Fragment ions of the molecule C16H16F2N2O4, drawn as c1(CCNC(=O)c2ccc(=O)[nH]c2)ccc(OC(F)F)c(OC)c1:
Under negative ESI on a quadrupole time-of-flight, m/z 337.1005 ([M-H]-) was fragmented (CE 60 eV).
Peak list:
big peaks: 94.0306
mid-size peaks: 93.0221, 119.0256, 135.0207, 137.0359, 149.0351
small peaks: 91.0306, 121.0151, 122.0380, 149.0392
CCS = 174.9
